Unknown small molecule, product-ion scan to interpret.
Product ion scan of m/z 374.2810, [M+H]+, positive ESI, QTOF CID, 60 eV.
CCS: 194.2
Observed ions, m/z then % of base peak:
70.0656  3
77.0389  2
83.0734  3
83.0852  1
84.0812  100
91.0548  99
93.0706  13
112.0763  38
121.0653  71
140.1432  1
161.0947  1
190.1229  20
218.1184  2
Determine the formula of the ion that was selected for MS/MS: C22H36N3O2+. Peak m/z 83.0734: C5H9N+. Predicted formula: C22H35N3O2. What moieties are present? amide, secondary amine, benzene ring, piperidine, pyrrolidine. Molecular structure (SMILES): CC1(C)CC(NCc2ccccc2OCC(=O)N2CCCC2)CC(C)(C)N1.
